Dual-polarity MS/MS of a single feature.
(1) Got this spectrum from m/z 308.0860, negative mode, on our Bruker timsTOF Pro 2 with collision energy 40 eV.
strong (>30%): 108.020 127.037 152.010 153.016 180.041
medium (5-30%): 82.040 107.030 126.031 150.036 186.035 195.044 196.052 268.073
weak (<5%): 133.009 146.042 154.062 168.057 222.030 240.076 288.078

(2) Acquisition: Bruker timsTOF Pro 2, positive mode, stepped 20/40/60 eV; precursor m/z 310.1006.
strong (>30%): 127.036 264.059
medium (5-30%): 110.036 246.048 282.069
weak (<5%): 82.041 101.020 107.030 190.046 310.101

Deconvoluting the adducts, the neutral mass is 309.0933 from 308.0860 as [M-H]-; 309.0933 from 310.1006 as [M+H]+.
Formula	C14H13F2N3O3
Fragments	from the [M+H]+ precursor, 282.069 C12H10F2N3O3+; 264.059 C12H8F2N3O2+; 246.048 C12H6F2N3O+; 127.036 C7H5F2+
Smiles	CCOC(=O)c1cc(NC(=O)Cc2cccc(F)c2F)[nH]n1
